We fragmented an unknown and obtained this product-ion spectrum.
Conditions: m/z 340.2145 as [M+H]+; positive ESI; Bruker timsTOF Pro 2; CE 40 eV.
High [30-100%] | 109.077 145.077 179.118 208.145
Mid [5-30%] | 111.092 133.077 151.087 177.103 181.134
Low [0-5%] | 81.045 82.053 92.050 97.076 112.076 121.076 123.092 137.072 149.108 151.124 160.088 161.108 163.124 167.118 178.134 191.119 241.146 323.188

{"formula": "C19H25N5O", "smiles": "CCn1ccnc1C1OCCCC1NCc1nc2ccccc2n1C"}
